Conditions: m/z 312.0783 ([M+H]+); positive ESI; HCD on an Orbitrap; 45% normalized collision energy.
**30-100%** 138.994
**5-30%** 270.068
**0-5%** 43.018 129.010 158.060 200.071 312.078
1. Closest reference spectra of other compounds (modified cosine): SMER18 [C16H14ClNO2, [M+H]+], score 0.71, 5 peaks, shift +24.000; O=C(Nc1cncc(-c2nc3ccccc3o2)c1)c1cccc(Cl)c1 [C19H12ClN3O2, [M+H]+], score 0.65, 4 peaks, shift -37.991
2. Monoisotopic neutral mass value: 311.0713
3. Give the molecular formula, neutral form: C18H14ClNO2
4. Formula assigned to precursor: C18H15ClNO2+
5. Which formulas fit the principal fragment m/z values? 270.068 C16H13ClNO+; 138.994 C7H4ClO+
6. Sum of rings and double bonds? 12
7. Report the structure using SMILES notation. CC(=O)c1c(C)c(C(=O)c2ccc(Cl)cc2)n2ccccc12
